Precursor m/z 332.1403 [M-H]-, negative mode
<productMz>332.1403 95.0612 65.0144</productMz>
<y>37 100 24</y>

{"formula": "C20H19N3O2", "fragments": "95.0612 C5H7N2-", "smiles": "Cc1cc(C)n(C(=O)c2ccc(NC(=O)c3cccc(C)c3)cc2)n1", "instrument": "Orbitrap ID-X, MSn scans merged into one pseudo-MS2", "collision_energy": "stepped or merged NCE 20/40/45/60"}
